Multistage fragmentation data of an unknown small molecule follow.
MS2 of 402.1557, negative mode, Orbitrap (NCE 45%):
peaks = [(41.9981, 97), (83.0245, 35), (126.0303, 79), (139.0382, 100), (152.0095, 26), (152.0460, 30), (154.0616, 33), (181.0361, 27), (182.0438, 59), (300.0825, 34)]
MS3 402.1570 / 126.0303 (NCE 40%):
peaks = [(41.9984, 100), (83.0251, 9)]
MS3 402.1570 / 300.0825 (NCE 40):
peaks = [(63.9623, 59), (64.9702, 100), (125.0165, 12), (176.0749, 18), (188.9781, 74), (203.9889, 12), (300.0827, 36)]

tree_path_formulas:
C22H20N5O3-, minus C18H16N2O gives C4H4N3O2-
ADDUCT	[M-H]-
FORMULA	C22H21N5O3
SMILES	Nc1c(C(=O)N2CCN(C3c4ccccc4-c4ccccc43)CC2)[nH]c(=O)[nH]c1=O
